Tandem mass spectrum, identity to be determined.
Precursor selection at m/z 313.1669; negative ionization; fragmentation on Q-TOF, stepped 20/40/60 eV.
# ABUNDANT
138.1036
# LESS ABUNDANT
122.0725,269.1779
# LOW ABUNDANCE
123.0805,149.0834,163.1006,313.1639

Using [M-H]-, the arithmetic 313.1669 + 1.0073 gives 314.1742 Da for M.
29 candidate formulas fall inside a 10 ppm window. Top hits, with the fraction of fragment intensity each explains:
C17H22N4O2 -0.3 ppm, 100%
C16H26O6 +3.9 ppm, 99%
C14H23FN4O3 -4.0 ppm, 100%
C15H27N2O3P -5.6 ppm, 100%
C16H27ClN2O2 -6.1 ppm, 100%
The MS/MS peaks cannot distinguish C17H22N4O2 from C14H23FN4O3. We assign C17H22N4O2 (-0.3 ppm error, RDBE 9).
Diagnostic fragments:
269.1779 C16H21N4-, loss of carbon dioxide (CO2)
138.1036 C7H12N3-, loss of C10H9NO2
123.0805 C8H11O-, loss of C9H10N4O
122.0725 C6H8N3-, loss of C11H13NO2
Putative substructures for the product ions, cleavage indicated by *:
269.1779 *C1CN(Cc2nnc(C(C)C)n2C)Cc2ccccc21
138.1036 *Cc1nnc(C(C)C)n1C
122.0725 *c1nnc(C(C)C)n1C
Structure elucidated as CC(C)c1nnc(CN2Cc3ccccc3C(C(=O)O)C2)n1C; its formula is C17H22N4O2.
